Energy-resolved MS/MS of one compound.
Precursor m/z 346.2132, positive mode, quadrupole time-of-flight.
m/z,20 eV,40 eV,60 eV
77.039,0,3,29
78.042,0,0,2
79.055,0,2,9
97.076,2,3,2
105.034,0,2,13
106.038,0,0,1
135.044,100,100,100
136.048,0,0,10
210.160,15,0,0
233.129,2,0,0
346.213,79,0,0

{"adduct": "[M+H]+", "fragments": "210.160 C11H20N3O+, 135.044 C8H7O2+, 105.034 C7H5O+, 77.039 C6H5+", "formula": "C19H27N3O3", "smiles": "CC(NC(=O)CN1CCN(Cc2ccc3c(c2)OCO3)CC1)C1CC1"}
